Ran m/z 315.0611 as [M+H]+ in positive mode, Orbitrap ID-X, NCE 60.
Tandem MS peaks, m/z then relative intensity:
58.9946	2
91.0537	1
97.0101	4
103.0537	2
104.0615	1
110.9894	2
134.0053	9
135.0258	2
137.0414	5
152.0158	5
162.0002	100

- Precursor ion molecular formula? C16H15N2OS2+
- Label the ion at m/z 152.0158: C7H6NOS+
- What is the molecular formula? C16H14N2OS2
- Suggested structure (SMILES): c12ccc(C(=O)N3CCC(c4ccsc4)C3)cc1scn2
